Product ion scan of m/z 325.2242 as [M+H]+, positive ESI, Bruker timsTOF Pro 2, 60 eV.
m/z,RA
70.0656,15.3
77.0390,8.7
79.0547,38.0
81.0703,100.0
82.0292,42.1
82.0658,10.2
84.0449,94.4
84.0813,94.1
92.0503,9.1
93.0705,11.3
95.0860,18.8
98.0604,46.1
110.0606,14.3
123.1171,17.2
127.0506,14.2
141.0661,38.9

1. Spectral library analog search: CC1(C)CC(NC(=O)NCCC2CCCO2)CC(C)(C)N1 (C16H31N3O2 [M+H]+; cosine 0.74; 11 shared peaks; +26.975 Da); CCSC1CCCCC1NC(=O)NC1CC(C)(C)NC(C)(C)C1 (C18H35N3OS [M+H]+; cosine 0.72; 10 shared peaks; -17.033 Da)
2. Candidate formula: C16H28N4O3
3. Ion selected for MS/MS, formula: C16H29N4O3+
4. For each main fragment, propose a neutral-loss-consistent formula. 98.0604 C5H8NO+, 84.0813 C5H10N+, 84.0449 C4H6NO+, 82.0292 C4H4NO+, 81.0703 C6H9+
5. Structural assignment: N(C(=O)NC1CCC(=O)N(C)C1=O)C1CC(C)(C)NC(C)(C)C1
